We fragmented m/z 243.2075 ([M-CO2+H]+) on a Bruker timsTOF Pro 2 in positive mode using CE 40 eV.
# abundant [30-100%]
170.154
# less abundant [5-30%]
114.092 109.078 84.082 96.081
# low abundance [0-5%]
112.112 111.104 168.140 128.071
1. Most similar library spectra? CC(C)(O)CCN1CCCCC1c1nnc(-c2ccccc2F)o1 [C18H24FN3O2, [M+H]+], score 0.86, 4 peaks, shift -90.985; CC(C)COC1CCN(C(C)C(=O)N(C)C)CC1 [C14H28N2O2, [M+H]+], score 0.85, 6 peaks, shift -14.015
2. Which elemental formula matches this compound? C14H26N2O4
3. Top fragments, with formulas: 170.154 C10H20NO+; 114.092 C6H12NO+; 109.078 C6H9N2+
4. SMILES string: CC1CN(C(C(=O)N(C)CC(=O)O)C(C)C)CC(C)O1
